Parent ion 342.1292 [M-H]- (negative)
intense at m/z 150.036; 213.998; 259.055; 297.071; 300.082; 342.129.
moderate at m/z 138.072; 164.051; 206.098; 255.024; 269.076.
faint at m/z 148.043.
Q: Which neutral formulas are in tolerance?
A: C15H22FN3O3S (-0.3 ppm), C10H23ClFN7OS (+2.2 ppm), C23H18FNO (-2.2 ppm), C15H20ClF2N5 (-3.1 ppm), C14H21N3O7 (-4.3 ppm); 29 CHNOPSFCl formulas within 5 ppm
Q: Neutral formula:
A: C15H22FN3O3S
Q: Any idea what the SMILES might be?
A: CC1CC(NS(=O)(=O)c2cc(F)ccc2NCC(=O)N(C)C)C1
Q: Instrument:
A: Orbitrap ID-X
Q: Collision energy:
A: 30% (normalized)
